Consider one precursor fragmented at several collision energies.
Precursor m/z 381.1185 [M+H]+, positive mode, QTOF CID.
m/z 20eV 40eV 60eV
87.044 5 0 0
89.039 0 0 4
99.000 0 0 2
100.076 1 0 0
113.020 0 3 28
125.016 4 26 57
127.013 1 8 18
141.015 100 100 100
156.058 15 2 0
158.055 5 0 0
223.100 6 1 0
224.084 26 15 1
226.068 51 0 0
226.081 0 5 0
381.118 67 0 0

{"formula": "C19H19ClF2N2O2", "smiles": "CN(Cc1cccc(Cl)c1)C(=O)CCCNC(=O)c1ccc(F)cc1F"}
